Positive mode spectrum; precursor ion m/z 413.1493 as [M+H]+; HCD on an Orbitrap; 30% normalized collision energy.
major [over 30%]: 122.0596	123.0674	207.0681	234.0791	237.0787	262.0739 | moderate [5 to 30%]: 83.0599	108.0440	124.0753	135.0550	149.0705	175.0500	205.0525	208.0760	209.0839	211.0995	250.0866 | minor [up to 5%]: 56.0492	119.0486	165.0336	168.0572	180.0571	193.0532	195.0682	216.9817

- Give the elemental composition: C20H21ClN6O2
- Structure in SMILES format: COc1ccc(-n2nnc(C(=O)N3CCN(c4cc(Cl)ccc4C)CC3)n2)cc1
